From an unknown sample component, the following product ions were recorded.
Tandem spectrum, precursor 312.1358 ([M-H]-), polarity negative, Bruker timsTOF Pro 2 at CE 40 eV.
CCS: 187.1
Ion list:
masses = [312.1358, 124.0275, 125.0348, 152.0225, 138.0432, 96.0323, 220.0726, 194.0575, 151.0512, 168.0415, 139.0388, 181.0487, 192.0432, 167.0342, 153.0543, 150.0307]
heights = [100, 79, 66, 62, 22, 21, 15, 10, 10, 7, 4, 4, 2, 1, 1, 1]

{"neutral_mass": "313.1426", "precursor_ion": "C17H18N3O3-", "fragments": "220.0726 C10H10N3O3-; 152.0225 C6H4N2O3-; 125.0348 C5H5N2O2-; 124.0275 C5H4N2O2-; 96.0323 C4H4N2O-", "neutral_losses": "C7H8 (toluene) to 220.0726", "formula": "C17H19N3O3", "rdbe": "10", "groups": "amide; benzene ring; pyrrolidine; pyrimidine", "smiles": "Cn1c(=O)[nH]cc(C(=O)N2CCCC2Cc2ccccc2)c1=O", "name": "5-(2-benzylpyrrolidine-1-carbonyl)-3-methyl-1,2,3,4-tetrahydropyrimidine-2,4-dione"}
